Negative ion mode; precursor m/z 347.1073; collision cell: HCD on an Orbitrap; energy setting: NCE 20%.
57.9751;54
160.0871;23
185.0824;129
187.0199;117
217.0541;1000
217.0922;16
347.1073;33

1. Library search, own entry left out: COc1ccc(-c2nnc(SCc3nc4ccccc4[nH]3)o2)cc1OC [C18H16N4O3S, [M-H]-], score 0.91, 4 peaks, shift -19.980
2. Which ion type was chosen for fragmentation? [M-H]-
3. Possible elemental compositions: C20H17ClN4 (+1.2 ppm), C16H22ClFO5 (+1.7 ppm), C18H16N6S (-3.3 ppm); 50 CHNOPSFCl formulas within 5 ppm
4. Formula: C18H16N6S
5. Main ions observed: 217.0541 C10H9N4S-; 187.0199 C9H5N3S-; 185.0824 C10H9N4-
6. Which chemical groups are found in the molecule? thioether; benzene ring; imidazole
7. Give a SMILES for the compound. CCn1c2ccccc2n2c(SCc3nc4ccccc4[nH]3)nnc12
8. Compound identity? 1H-benzimidazol-2-ylmethyl 9-ethyl-9H-[1,2,4]triazolo[4,3-a]benzimidazol-3-yl sulfide
